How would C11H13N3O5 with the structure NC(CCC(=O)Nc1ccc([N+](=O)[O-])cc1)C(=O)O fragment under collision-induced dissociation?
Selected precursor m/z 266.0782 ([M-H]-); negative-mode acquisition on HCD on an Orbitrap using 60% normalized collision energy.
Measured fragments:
- high (over 30%): 137.0352
- mid (5 to 30%): 107.0372 45.9930
- low (up to 5%): 128.0349
